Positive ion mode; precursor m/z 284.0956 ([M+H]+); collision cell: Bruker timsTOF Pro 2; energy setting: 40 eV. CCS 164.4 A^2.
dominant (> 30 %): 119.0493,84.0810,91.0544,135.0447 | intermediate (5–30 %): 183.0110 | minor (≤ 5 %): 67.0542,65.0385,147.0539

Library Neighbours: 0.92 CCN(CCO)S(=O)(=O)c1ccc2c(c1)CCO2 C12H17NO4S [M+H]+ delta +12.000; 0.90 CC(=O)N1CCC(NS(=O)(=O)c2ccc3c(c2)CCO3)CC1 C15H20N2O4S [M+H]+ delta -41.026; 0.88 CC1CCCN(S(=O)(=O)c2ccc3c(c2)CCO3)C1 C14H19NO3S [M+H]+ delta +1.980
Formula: C13H17NO4S
Fragments: 183.0110 C8H7O3S+, 119.0493 C8H7O+, 91.0544 C7H7+, 84.0810 C5H10N+, 67.0542 C5H7+
Diagnostic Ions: 91.0544 = benzyl/tropylium
Smiles: O=S(=O)(NCC1CCCO1)c1ccc2c(c1)CCO2
Name: N-[(oxolan-2-yl)methyl]-2,3-dihydro-1-benzofuran-5-sulfonamide
